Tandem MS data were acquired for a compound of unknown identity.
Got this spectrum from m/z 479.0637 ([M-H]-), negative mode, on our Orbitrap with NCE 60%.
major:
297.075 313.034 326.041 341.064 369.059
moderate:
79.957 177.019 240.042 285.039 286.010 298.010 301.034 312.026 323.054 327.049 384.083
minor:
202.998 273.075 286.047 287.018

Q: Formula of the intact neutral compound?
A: C21H20O11S
Q: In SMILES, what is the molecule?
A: COc1c2c(c(O)c3c(=O)c4c(OC)c(OS(=O)(=O)O)ccc4oc13)C1CCCC(C)(O2)O1
